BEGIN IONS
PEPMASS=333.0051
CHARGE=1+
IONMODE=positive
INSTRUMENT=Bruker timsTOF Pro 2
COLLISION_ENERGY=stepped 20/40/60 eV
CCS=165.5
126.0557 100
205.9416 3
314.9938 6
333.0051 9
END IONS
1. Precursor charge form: [M+H]+
2. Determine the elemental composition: C12H11BrF2N2O2
3. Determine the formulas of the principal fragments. 314.9938 C12H10BrF2N2O+, 205.9416 C6H3BrF2N+, 126.0557 C6H8NO2+
4. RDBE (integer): 7
5. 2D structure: CNC(=O)C1(C(=O)Nc2cc(Br)c(F)cc2F)CC1
